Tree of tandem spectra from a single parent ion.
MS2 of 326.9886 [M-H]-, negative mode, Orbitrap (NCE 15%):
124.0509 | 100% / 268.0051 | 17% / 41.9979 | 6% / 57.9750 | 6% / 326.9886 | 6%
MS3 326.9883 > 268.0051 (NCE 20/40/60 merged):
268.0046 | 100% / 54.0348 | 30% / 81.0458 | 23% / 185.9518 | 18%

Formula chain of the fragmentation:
C12H9Cl2N4OS- -(CHNS)-> C11H8Cl2N3O-
{"formula": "C12H10Cl2N4OS", "name": "1-(3,5-Dichloro-phenyl)-3-(2-methyl-2H-pyrazole-3-carbonyl)-thiourea", "smiles": "Cn1nccc1C(=O)NC(=S)Nc1cc(Cl)cc(Cl)c1"}
